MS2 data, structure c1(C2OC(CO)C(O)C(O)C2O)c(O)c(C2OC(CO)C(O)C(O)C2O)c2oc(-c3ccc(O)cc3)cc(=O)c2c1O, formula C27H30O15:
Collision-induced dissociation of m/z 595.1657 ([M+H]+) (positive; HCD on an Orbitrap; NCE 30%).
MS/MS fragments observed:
strong (>30%): 457.1127 [C23H21O10+] 439.1035 [C23H19O9+] 427.1030 [C22H19O9+] 421.0927 [C23H17O8+] 409.0927 [C22H17O8+] 403.0823 391.0821 [C22H15O7+] 379.0820 [C21H15O7+] 355.0813 [C19H15O7+] 337.0709 [C19H13O6+] 325.0709 [C18H13O6+]
medium (5-30%): 481.1144 [C25H21O10+] 349.0708 [C20H13O6+] 307.0607 [C18H11O5+] 295.0604 [C17H11O5+] 287.0553
